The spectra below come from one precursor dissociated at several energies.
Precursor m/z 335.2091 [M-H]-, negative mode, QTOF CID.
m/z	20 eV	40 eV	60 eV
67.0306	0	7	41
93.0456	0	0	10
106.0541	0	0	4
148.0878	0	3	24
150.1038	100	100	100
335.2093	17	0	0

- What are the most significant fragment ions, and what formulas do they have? 150.1038 C8H12N3-, 148.0878 C8H10N3-, 93.0456 C5H5N2-, 67.0306 C3H3N2-
- Write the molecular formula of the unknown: C17H28N4O3
- Putative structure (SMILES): COCC1(CNC(=O)N2CCCCC2c2cc[nH]n2)CCOCC1
- Any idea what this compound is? N-{[4-(methoxymethyl)oxan-4-yl]methyl}-2-(1H-pyrazol-3-yl)piperidine-1-carboxamide
